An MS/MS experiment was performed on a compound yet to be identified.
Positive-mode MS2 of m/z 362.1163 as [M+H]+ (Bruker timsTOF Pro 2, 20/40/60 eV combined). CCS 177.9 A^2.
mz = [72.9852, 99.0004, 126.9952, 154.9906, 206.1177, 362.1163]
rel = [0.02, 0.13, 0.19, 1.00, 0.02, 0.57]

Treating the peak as [M+H]+ leaves a neutral of 362.1163 - 1.0073 = 361.1090 Da.
Accurate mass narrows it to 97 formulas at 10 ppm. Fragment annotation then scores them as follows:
C12H17ClF5N5 -0.7 ppm, 100%
C17H19N3O4S -1.7 ppm, 100%
C19H20ClNO4 +2.6 ppm, 100%
C19H20ClNO4 and C12H17ClF5N5 tie on the fragments. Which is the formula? C19H20ClNO4 (+2.6 ppm, RDBE 10).
Observed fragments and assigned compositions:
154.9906 C7H4ClO2+, loss of C12H17NO2
126.9952 C6H4ClO+, loss of C13H17NO3
99.0004 C5H4Cl+, loss of C14H17NO4
Give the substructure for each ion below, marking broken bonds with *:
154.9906 *C(=O)c1cc(O)ccc1Cl
126.9952 *c1cc(O)ccc1Cl
Annotation: c1c(O)ccc(Cl)c1C(=O)N1CCc2cc(OC)c(OC)cc2CC1, C19H20ClNO4
